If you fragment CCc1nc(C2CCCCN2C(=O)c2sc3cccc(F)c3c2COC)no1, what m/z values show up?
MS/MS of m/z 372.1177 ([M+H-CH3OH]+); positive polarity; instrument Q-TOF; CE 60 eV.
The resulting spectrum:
84.0808: 0.06 C5H10N+
145.0135: 0.09
158.0060: 0.04
164.0092: 0.05 C9H5FS+
165.0178: 1.00 C9H6FS+
178.0116: 0.13 C9H5FNS+
190.0133: 0.14 C10H5FNS+
192.0053: 0.05
193.0124: 0.60 C10H6FOS+
205.0124: 0.07 C11H6FOS+
205.0248: 0.22
206.0093: 0.24
Collision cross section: 192.0
